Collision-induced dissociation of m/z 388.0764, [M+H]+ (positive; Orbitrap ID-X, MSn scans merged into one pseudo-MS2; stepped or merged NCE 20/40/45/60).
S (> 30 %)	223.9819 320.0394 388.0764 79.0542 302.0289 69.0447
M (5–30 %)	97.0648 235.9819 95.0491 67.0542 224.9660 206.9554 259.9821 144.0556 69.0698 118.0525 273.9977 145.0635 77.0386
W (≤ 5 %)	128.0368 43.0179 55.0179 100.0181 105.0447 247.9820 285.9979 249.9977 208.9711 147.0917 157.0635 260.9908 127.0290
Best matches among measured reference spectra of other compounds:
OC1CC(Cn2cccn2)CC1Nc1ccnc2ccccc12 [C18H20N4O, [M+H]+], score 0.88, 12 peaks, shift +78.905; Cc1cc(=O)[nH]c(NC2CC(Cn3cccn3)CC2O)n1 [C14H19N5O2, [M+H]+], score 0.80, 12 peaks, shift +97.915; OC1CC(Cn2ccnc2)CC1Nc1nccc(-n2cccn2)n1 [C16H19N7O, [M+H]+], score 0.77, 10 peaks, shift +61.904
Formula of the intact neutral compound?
C17H18BrN5O
Composition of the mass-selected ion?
C17H19BrN5O+
Report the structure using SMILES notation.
OC1CC(Cn2ccnc2)CC1Nc1nccc2c(Br)cncc12
Structure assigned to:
rac-(1R,2R)-2-[(5-bromo-2,7-naphthyridin-1-yl)amino]-4-[(1H-imidazol-1-yl)methyl]cyclopentan-1-ol
